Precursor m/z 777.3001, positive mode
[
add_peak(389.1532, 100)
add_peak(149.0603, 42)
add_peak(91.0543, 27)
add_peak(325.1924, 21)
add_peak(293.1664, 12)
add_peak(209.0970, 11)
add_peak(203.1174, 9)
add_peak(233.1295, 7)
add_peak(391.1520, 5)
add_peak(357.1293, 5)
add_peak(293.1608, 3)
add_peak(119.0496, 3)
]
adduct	[2M+H]+
neutral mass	388.1457
formula	C20H24N2O4S
diagnostic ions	91.0543 = benzyl/tropylium
rdbe	10
smiles	COCc1cccc(C(=O)N2CCN(S(=O)(=O)Cc3ccccc3)CC2)c1
name	1-[3-(methoxymethyl)benzoyl]-4-phenylmethanesulfonylpiperazine
instrument	Bruker timsTOF Pro 2
collision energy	20/40/60 eV combined
ccs	277.2
